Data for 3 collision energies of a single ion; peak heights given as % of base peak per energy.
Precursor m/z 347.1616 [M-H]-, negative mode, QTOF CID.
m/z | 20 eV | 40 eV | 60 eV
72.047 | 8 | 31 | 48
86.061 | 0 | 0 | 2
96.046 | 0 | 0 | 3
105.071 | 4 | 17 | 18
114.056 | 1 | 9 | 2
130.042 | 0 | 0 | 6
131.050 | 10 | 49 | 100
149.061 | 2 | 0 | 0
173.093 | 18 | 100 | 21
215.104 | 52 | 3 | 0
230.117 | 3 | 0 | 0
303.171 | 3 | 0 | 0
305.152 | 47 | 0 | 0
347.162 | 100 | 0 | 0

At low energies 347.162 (C18H23N2O5-) dominates the spectrum; 131.050 (C9H7O-) does so at high energies.
Formula	C18H24N2O5
Smiles	CC(=O)N(CC(=O)O)CC1CN(C(=O)Cc2ccccc2C)CCO1
